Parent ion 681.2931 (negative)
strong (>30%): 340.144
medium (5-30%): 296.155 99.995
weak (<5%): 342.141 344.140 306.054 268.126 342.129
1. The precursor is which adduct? [2M-H]-
2. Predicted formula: C16H24ClN3O3
3. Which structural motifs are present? carboxylic acid; amide; tertiary amine; piperidine; aryl chloride
4. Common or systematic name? 2-{[1-(4-chloro-1-ethyl-1H-pyrrole-2-carbonyl)piperidin-4-yl](ethyl)amino}acetic acid
5. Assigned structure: CCN(CC(=O)O)C1CCN(C(=O)c2cc(Cl)cn2CC)CC1
6. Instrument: Bruker timsTOF Pro 2
7. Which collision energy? 60 eV
8. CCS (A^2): 252.6
